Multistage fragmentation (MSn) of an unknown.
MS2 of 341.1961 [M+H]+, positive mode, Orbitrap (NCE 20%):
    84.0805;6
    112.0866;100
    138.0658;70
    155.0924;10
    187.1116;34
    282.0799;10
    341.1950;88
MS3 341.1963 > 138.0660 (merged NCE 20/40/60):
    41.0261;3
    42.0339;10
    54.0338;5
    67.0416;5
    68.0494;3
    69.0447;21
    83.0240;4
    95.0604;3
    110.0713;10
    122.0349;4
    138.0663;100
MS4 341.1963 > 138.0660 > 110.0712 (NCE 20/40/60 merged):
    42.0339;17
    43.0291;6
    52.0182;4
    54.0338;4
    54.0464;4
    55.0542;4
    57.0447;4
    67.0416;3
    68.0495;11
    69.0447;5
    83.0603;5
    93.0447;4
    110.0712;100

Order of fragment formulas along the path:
C19H25N4O2+ -(C13H17NO)-> C6H8N3O+ -(CO)-> C5H8N3+
1. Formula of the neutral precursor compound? C19H24N4O2
2. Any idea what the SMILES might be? C1CCCC12CC(NC(=O)Nc1cc(C)nn1C)c1ccccc1O2
